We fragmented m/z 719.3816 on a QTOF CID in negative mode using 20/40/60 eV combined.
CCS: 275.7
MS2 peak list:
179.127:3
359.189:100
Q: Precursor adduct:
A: [2M-H]-
Q: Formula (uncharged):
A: C22H24N4O
